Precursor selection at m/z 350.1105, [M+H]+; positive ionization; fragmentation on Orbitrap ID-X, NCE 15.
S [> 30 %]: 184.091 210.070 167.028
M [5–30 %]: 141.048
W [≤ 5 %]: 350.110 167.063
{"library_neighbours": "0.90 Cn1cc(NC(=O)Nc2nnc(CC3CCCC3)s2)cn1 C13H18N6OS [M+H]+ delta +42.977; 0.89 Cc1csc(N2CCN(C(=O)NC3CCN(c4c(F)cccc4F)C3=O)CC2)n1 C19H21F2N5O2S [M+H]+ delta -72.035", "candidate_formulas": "C14H18ClF6N (+0.1 ppm), C15H19N5OS2 (+0.3 ppm), C10H22F2N3O4PS (-1.3 ppm), C12H20FN5O2S2 (-2.9 ppm), C12H12FN9O3 (-4.3 ppm); 47 CHNOPSFCl formulas within 5 ppm", "formula": "C15H19N5OS2", "fragments": "210.070 C9H12N3OS+, 184.091 C8H14N3S+, 167.028 C7H7N2OS+, 141.048 C6H9N2S+", "rdbe": "9", "groups": "urea; piperidine; thiazole", "smiles": "O=C(Nc1nc(C2CC2)cs1)NC1CCN(c2nccs2)CC1"}
